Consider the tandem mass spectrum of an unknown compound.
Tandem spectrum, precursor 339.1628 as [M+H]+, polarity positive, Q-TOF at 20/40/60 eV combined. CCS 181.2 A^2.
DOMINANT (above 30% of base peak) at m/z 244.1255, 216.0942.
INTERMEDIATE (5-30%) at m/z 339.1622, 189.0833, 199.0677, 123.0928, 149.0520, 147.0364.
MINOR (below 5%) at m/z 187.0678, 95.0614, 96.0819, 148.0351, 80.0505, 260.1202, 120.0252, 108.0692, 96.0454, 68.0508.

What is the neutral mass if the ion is [M+H]+? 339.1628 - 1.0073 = 338.1555 Da.
Mass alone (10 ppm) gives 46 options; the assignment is C19H19FN4O, error +3.6 ppm, RDBE 12.
What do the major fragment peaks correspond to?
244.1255 C14H15FN3+, loss of C5H5NO
216.0942 C12H11FN3+, loss of C7H9NO
199.0677 C12H8FN2+, loss of C7H12N2O
189.0833 C11H10FN2+, loss of C8H10N2O
149.0520 C8H6FN2+, loss of C11H14N2O
Bond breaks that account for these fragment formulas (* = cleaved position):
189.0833 *C1CCN(c2ccc(C#N)cc2F)C1
In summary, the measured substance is CCN(C(=O)C1CCN(c2ccc(C#N)cc2F)C1)c1ccncc1, of composition C19H19FN4O.
